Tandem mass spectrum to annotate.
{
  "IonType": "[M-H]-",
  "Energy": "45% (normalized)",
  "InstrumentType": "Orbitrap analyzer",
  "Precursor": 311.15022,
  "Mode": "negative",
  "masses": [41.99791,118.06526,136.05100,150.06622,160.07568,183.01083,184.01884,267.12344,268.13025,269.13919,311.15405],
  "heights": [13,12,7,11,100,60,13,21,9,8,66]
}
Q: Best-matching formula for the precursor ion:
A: C17H19N4O2-
Q: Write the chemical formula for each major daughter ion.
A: 267.12344 C15H15N4O-, 160.07568 C10H10NO-, 150.06622 C7H8N3O-, 118.06526 C8H8N-, 41.99791 CNO-
Q: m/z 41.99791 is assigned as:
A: CNO-
Q: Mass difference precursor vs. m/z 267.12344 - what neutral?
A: C2H4O
Q: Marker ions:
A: 41.99791 = cyanate
Q: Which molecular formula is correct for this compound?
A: C17H20N4O2
Q: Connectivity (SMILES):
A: O=C(Nc1c(C)c(C)nn1C)c1ccc2c(c1)CCN2C(C)=O
